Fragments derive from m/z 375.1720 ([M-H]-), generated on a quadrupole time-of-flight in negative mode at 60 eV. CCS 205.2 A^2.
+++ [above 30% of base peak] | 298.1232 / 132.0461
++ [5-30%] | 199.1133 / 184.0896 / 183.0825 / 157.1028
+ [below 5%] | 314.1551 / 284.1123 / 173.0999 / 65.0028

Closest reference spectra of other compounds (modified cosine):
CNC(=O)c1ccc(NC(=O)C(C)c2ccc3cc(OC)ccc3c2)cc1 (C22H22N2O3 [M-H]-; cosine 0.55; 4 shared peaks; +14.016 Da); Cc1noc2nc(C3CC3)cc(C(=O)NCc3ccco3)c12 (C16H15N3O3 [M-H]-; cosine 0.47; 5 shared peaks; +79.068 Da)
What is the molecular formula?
C23H24N2O3
Fragment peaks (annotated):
298.1232 C21H16NO-; 199.1133 C14H15O-; 184.0896 C13H12O-; 183.0825 C13H11O-; 157.1028 C12H13-; 132.0461 C8H6NO-; 65.0028 C4HO-
Which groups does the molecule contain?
amide, benzene ring, furan
Translate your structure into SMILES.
CC(C)(C)c1ccc(-c2ccc(C(=O)Nc3ccccc3CC(N)=O)o2)cc1
